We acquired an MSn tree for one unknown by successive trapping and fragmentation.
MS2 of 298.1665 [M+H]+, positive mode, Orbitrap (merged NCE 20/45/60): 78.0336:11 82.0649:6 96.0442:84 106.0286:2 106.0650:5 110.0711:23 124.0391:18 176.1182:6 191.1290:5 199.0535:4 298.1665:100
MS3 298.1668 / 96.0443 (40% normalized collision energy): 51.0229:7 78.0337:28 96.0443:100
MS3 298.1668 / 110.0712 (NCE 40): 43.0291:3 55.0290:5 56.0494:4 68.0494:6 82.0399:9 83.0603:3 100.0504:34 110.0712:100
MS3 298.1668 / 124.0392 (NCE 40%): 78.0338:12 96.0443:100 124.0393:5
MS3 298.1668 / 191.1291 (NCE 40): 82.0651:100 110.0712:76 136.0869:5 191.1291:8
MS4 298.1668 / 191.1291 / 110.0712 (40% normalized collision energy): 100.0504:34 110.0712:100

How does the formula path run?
C16H20N5O+, minus C11H14N4 gives C5H6NO+
C16H20N5O+, minus C11H12N2O gives C5H8N3+
C16H20N5O+, minus C6H5NO gives C10H15N4+, minus C5H7N gives C5H8N3+
Give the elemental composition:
C16H19N5O
Compound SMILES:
O=C(c1ccccn1)N1CCC(c2nnc3n2CCC3)CC1
